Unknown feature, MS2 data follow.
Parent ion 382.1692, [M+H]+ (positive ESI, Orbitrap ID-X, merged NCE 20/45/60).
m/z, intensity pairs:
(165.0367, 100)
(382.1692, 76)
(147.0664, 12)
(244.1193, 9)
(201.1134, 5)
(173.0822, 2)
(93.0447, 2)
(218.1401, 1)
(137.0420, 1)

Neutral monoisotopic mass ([M+H]+): 382.1692 - 1.0073 = 381.1619 Da
39 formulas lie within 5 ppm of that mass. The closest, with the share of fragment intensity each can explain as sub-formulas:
C20H23N5OS -1.1 ppm, 100%
C14H28ClF4N3S -2.5 ppm, 88%
C17H24FN5O2S -4.1 ppm, 100%
Result: C20H23N5OS (-1.1 ppm, RDBE 12). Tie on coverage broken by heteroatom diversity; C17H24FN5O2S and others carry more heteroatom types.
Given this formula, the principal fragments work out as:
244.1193 C12H14N5O+, loss of C8H10S
201.1134 C11H13N4+, loss of C9H11NOS
165.0367 C9H9OS+, loss of C11H15N5
147.0664 C7H7N4+, loss of C13H17NOS
Interpreted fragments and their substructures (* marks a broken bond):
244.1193 *C(=O)NC1CCN(c2nnc3ccccn23)CC1
201.1134 *C1CCN(c2nnc3ccccn23)CC1
165.0367 *C(=O)c1cc2c(s1)CCCC2
We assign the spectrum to N-(1-{[1,2,4]TRIAZOLO[4,3-A]PYRIDIN-3-YL}PIPERIDIN-4-YL)-4,5,6,7-TETRAHYDRO-1-BENZOTHIOPHENE-2-CARBOXAMIDE, formula C20H23N5OS, SMILES c12cc(C(=O)NC3CCN(c4nnc5ccccn45)CC3)sc1CCCC2.
